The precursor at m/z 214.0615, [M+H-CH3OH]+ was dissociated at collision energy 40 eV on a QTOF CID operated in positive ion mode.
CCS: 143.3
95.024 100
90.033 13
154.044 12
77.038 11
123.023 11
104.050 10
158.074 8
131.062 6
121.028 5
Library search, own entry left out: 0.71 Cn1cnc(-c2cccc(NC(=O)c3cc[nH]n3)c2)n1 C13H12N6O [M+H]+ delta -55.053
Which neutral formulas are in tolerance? C12H11N3O3 (+1.6 ppm), C10H13F2N3S (+2.5 ppm), C9H15ClF3NO (+4.1 ppm), C7H11F4N3O2 (+6.9 ppm), C7H17FNO5P (-9.8 ppm); 19 CHNOPSFCl formulas within 10 ppm
From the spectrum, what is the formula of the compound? C12H11N3O3
Peak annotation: 121.028 C7H5O2+; 104.050 C7H6N+; 95.024 C4H3N2O+; 90.033 C6H4N+; 77.038 C6H5+
Which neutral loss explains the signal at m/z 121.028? C4H3N3
What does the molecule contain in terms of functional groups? ester, amide, methoxy, benzene ring, pyrazole
Connectivity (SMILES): COC(=O)c1cccc(NC(=O)c2cc[nH]n2)c1
Substance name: methyl 3-(1H-pyrazole-3-amido)benzoate
